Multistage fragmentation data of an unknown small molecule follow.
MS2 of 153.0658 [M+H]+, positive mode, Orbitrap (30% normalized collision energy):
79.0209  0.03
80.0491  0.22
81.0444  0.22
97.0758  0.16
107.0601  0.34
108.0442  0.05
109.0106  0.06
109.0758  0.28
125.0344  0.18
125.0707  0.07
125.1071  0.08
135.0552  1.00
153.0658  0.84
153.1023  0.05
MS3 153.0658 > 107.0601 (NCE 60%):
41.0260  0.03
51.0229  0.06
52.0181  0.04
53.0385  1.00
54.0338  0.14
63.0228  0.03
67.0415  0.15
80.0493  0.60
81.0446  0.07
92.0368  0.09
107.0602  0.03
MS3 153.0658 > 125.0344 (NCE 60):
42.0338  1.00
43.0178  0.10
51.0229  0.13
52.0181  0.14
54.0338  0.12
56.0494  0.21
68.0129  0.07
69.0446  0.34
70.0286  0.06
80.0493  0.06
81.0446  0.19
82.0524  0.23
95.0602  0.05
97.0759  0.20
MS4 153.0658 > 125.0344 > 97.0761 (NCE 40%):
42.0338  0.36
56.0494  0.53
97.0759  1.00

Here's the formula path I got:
C7H9N2O2+ -(CH2O2)-> C6H7N2+
C7H9N2O2+ -(C2H4)-> C5H5N2O2+
FORMULA: C7H8N2O2
SMILES: O=C(O)c1cnn2c1CCC2
NAME: 5,6-Dihydro-4H-pyrrolo[1,2-b]pyrazole-3-carboxylic acid
